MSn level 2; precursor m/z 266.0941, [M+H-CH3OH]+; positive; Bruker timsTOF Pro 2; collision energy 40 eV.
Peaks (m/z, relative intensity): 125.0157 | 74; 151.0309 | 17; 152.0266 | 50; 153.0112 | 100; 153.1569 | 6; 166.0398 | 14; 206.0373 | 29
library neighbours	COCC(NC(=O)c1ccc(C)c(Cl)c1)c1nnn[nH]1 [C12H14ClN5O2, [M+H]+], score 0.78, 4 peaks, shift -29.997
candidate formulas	C15H20ClNO3 (-0.4 ppm), C11H18F3N3OS (+2.6 ppm), C12H21ClFNO4 (-4.3 ppm); 30 CHNOPSFCl formulas within 10 ppm
formula	C15H20ClNO3
precursor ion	C14H17ClNO2+
groups	amide; methoxy; benzene ring; aryl chloride
smiles	Clc1ccc(C(=O)NC(COC)C2CCCO2)c(C)c1
name	4-chloro-N-[2-methoxy-1-(oxolan-2-yl)ethyl]-2-methylbenzamide
